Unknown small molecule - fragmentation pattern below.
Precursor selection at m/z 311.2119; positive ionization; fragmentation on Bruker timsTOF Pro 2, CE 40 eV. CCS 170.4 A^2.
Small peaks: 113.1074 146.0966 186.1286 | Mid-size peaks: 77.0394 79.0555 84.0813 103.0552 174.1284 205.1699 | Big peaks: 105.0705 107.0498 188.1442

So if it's [M+H]+, the molecule itself is 311.2119 - 1.0073 = 310.2046 Da.
At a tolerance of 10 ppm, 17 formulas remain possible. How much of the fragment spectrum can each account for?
C20H26N2O +0.4 ppm, 100%
C17H27FN2O2 -3.3 ppm, 99%
C18H31O2P -5.0 ppm, 71%
Fragment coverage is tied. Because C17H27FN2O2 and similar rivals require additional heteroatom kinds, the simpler C20H26N2O is chosen (+0.4 ppm; RDBE 9).
Given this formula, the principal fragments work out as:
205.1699 C13H21N2+, loss of C7H6O
188.1442 C13H18N+, loss of C7H9NO
174.1284 C12H16N+, loss of C8H11NO
107.0498 C7H7O+, loss of C13H20N2
105.0705 C8H9+, loss of C12H18N2O
103.0552 C8H7+, loss of C12H20N2O
84.0813 C5H10N+, loss of C15H17NO
79.0555 C6H7+, loss of C14H20N2O
77.0394 C6H5+, loss of C14H22N2O; phenyl
Fragmentation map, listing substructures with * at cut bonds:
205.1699 *NCC1CCN(CCc2ccccc2)C1
188.1442 *CC1CCN(CCc2ccccc2)C1
174.1284 *C1CCN(CCc2ccccc2)C1
107.0498 *Cc1cccc(O)c1
Hence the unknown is Oc1cccc(CNCC2CCN(CCc3ccccc3)C2)c1, corresponding to C20H26N2O.
